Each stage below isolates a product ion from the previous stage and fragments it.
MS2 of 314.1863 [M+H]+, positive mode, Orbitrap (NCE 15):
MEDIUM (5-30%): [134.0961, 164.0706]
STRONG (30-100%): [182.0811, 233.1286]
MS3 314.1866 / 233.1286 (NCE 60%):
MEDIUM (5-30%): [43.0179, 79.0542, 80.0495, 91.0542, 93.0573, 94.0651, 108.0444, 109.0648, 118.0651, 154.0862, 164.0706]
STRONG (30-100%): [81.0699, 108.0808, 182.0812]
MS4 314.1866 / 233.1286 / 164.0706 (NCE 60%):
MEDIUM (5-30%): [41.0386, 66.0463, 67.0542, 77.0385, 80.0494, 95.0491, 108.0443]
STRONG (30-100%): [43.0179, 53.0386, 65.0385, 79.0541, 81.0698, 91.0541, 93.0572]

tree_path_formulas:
C18H24N3O2+, minus C5H7N gives C13H17N2O2+, minus C4H7N gives C9H10NO2+
Proposed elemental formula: C18H23N3O2. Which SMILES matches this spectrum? CCc1[nH]c(=O)c(C(=O)N2CCCC2c2cccn2C)cc1C.
